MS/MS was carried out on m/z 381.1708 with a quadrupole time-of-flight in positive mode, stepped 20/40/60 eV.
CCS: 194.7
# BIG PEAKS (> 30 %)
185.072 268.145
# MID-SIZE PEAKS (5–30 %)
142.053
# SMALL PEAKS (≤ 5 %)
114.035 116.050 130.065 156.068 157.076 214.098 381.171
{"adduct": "[M+H]+", "neutral_mass": "380.1649", "precursor_ion": "C21H22FN4O2+", "fragments": "268.145 C16H18N3O+; 142.053 C9H6N2+", "formula": "C21H21FN4O2", "rdbe": "13", "smiles": "Cc1cc(C(=O)N2CCC(Oc3ncccc3F)CC2)nn1-c1ccccc1"}
